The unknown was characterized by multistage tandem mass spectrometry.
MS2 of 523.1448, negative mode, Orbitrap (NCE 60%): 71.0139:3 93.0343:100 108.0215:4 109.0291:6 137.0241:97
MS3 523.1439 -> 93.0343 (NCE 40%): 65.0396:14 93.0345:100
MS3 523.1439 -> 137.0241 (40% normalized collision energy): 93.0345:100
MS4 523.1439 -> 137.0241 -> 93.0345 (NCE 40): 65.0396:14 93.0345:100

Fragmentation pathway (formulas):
C24H27O13- -(C18H22O12)-> C6H5O-
C24H27O13- -(C17H22O10)-> C7H5O3- -(CO2)-> C6H5O-
{"adduct": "[M-H]-", "formula": "C24H28O13", "smiles": "O=C(OCC1(O)COC(OC2C(Oc3ccc(O)cc3)OC(CO)C(O)C2O)C1O)c1ccc(O)cc1", "reported_from": "Myrsine seguinii"}
